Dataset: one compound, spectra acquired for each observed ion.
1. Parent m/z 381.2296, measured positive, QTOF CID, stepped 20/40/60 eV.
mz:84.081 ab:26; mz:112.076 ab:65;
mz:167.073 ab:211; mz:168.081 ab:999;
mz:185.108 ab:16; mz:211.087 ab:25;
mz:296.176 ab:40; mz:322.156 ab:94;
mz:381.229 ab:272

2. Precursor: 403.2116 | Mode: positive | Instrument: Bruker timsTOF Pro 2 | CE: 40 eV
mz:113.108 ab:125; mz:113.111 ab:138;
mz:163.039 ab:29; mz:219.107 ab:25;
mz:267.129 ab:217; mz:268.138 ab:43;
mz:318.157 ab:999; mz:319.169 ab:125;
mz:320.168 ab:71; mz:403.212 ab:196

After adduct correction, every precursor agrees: 380.2223 from 381.2296 as [M+H]+, 380.2224 from 403.2116 as [M+Na]+.
- Suggest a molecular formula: C22H28N4O2
- For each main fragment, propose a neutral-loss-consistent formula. from the [M+H]+ precursor, 322.156 C19H20N3O2+, 296.176 C18H22N3O+, 168.081 C12H10N+, 167.073 C12H9N+, 112.076 C6H10NO+
- Compound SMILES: C1(C(=O)NC(c2ccccc2)c2ccccn2)CCN(C(=O)NC(C)C)CC1
- Can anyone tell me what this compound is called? N4-[phenyl(pyridin-2-yl)methyl]-N1-(propan-2-yl)piperidine-1,4-dicarboxamide
